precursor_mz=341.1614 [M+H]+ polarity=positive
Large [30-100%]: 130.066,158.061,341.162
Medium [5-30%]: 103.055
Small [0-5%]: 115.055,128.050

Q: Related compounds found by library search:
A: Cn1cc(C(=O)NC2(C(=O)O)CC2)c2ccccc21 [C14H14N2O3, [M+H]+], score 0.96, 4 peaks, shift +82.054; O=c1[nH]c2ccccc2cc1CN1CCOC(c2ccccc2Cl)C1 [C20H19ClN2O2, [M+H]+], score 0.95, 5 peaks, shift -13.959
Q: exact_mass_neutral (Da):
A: 340.1535
Q: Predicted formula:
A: C18H20N4O3
Q: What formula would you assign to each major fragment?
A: 158.061 C10H8NO+, 130.066 C9H8N+, 128.050 C9H6N+
Q: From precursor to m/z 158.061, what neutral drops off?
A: C8H13N3O2
Q: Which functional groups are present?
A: secondary amine; benzene ring; pyridine
Q: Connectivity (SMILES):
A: Cc1noc(C2CCC(CNCc3cc4ccccc4nc3O)O2)n1
Q: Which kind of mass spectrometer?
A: Bruker timsTOF Pro 2
Q: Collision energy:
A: 20/40/60 eV combined
Q: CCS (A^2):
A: 177.6
